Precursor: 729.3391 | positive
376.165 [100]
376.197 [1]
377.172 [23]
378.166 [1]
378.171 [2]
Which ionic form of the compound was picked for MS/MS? [2M+Na]+. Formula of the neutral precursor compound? C17H24FN3O4. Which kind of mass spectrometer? Bruker timsTOF Pro 2. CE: 60 eV. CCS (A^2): 253.3.
